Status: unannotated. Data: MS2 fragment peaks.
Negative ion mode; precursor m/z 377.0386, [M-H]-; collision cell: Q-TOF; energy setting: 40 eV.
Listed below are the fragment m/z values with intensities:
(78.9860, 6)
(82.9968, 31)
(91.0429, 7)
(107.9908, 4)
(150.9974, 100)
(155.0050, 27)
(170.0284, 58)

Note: [M-H]- assumed; M = 377.0386 + 1.0073 = 378.0459 Da.
At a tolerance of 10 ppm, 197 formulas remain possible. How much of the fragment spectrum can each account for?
C13H8F2N8O2S -0.1 ppm, 100%
C15H14N4O4S2 +0.6 ppm, 100%
C23H10N2O2S -1.1 ppm, 100%
Peak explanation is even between C15H14N4O4S2 and C23H10N2O2S. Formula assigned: C15H14N4O4S2 (+0.6 ppm, RDBE 11).
Top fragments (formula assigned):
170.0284 C7H8NO2S-, loss of C8H5N3O2S
150.9974 C6H3N2OS-, loss of C9H10N2O3S
107.9908 C5H2NS-, loss of C10H11N3O4S
91.0429 C6H5N-, loss of C9H8N3O4S2
82.9968 C4H3S-, loss of C11H10N4O4S
78.9860 CH3O2S-, loss of C14H10N4O2S
Output: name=1-(3-methanesulfonylphenyl)-3-{[5-(thiophen-2-yl)-1,2,4-oxadiazol-3-yl]methyl}urea; formula=C15H14N4O4S2; smiles=CS(=O)(=O)c1cccc(NC(=O)NCc2noc(-c3cccs3)n2)c1
